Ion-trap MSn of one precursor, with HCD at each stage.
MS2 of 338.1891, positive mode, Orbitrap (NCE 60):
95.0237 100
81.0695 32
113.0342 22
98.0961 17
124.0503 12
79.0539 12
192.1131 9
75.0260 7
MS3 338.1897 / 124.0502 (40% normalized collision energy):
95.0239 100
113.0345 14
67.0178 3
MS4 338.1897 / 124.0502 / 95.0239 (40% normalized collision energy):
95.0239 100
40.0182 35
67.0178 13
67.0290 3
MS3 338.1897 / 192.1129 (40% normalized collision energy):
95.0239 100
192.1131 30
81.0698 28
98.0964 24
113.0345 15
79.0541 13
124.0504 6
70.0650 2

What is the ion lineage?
C17H28N3O2S+, minus C12H22OS gives C5H6N3O+, minus CH3N gives C4H3N2O+
C17H28N3O2S+, minus C7H14OS gives C10H14N3O+
Fragmented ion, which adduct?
[M+H]+
Anyone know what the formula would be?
C17H27N3O2S
Canonical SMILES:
CCSC1CCCCN(C(=O)c2ccn(C3CCOCC3)n2)C1
